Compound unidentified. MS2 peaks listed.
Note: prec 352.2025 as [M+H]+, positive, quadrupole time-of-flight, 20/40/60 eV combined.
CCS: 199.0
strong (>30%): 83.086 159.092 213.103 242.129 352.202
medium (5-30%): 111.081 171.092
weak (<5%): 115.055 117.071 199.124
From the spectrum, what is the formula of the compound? C21H25N3O2. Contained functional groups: amide; benzene ring. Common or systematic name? 5-(1-cyclohexanecarbonylazetidin-3-yl)-3-(2,3-dihydro-1H-inden-5-yl)-1,2,4-oxadiazole. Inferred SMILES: O=C(C1CCCCC1)N1CC(c2nc(-c3ccc4c(c3)CCC4)no2)C1.
